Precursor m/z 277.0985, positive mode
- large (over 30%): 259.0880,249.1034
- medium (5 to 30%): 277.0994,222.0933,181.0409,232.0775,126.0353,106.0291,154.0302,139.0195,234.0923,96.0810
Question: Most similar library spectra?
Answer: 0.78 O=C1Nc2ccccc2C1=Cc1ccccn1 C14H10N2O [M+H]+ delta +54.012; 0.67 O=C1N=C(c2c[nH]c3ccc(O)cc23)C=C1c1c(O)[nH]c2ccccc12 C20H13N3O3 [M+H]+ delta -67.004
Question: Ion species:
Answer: [M+H]+
Question: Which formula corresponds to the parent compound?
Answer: C14H13FN2O3
Question: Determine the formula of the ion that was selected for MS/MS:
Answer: C14H14FN2O3+
Question: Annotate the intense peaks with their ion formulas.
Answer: 259.0880 C14H12FN2O2+, 249.1034 C13H14FN2O2+, 232.0775 C13H11FNO2+, 222.0933 C12H13FNO2+, 126.0353 C6H5FNO+
Question: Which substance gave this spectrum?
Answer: 4-(1-cyanocyclopentaneamido)-3-fluorobenzoic acid
Question: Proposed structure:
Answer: N#CC1(C(=O)Nc2ccc(C(=O)O)cc2F)CCCC1
Question: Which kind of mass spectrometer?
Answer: Bruker timsTOF Pro 2
Question: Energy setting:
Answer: 20/40/60 eV combined
Question: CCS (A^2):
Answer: 165.4
